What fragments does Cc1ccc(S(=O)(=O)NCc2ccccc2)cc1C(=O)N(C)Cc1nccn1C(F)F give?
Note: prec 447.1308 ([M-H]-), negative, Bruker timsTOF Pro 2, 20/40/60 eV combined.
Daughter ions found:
strong (>30%): 447.131 [C21H21F2N4O3S-] 397.135 [C20H21N4O3S-] 317.098 170.028 [C7H8NO2S-]
medium (5-30%): 292.077 260.075 [C14H14NO2S-] 212.039 [C9H10NO3S-] 148.077 [C9H10NO-]
weak (<5%): 64.970 [HO2S-]
Collision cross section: 197.5
